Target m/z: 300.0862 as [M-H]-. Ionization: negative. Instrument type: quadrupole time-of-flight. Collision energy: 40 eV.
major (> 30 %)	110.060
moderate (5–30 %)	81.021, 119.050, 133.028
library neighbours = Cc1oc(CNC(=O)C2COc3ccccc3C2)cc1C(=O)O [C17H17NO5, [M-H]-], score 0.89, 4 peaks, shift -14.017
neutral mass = 301.0950
formula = C16H15NO5
smiles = Cc1oc(CNC(=O)C2COc3ccccc32)cc1C(=O)O
